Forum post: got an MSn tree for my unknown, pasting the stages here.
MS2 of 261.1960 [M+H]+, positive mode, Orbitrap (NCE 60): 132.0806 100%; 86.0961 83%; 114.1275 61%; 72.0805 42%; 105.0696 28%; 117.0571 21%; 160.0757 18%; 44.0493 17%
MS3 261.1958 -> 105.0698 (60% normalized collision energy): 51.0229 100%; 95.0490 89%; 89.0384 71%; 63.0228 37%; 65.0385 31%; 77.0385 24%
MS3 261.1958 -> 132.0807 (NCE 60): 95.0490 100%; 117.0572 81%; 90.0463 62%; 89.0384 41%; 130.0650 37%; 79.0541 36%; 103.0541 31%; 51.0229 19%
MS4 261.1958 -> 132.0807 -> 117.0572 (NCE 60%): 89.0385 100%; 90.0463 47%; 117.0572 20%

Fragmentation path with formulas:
C16H25N2O+ -(C8H16N2O)-> C8H9+
C16H25N2O+ -(C7H15NO)-> C9H10N+ -(CH3)-> C8H7N+
{"formula": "C16H24N2O", "class": "Indoles and derivatives / Indolines", "smiles": "CCCN(CCC)CCc1cccc2c1CC(=O)N2", "name": "ropinirole"}
